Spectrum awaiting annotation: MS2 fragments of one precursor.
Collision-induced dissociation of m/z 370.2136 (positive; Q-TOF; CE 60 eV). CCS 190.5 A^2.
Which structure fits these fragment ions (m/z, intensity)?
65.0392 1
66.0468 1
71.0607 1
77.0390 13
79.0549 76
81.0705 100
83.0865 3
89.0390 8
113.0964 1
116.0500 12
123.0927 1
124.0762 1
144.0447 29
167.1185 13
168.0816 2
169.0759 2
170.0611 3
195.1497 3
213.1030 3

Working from [M+H]+: M = 370.2136 - 1.0073 = 369.2063 Da.
Q: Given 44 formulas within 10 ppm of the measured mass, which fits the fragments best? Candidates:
C14H27N9OS +1.1 ppm, 95%
C21H27N3O3 +2.9 ppm, 99%
C15H28N7O2P +5.7 ppm, 95%
C16H25F2N7O -6.9 ppm, 95%
Formula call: C21H27N3O3 | +2.9 ppm | RDBE 10
Breaking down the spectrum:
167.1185 C9H15N2O+, loss of C12H13NO2
144.0447 C9H6NO+, loss of C12H22N2O2
116.0500 C8H6N+, loss of C13H22N2O3
89.0390 C7H5+, loss of C14H23N3O3
81.0705 C6H9+, loss of C15H19N3O3
79.0549 C6H7+, loss of C15H21N3O3
77.0390 C6H5+, loss of C15H23N3O3; phenyl
Our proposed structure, C1CN(C(=O)c2cc3ccccc3[nH]2)CCN1C(=O)C1(CCOC)CCC1, matches the formula C21H27N3O3.
